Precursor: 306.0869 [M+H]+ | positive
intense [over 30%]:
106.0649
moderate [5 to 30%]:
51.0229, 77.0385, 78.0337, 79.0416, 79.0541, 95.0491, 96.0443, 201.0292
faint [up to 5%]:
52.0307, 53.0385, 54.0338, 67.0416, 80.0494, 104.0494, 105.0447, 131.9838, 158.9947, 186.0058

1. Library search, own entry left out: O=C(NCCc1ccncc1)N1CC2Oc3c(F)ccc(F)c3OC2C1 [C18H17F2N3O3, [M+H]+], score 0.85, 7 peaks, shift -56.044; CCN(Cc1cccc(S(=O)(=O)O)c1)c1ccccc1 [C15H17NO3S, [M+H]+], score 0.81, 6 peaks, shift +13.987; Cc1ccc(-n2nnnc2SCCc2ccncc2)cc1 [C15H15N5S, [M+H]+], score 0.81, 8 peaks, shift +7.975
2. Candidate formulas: C15H13F2N3S (-0.7 ppm), C13H15F3NO2P (+1.2 ppm), C10H11N9OS (-3.6 ppm); 28 CHNOPSFCl formulas within 5 ppm
3. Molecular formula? C15H13F2N3S
4. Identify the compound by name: 4,6-difluoro-N-methyl-N-[2-(pyridin-4-yl)ethyl]-1,3-benzothiazol-2-amine
5. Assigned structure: c1(CCN(C)c2nc3c(F)cc(F)cc3s2)ccncc1
6. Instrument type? Orbitrap ID-X, MSn scans merged into one pseudo-MS2
7. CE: NCE 15/20/40/60 merged
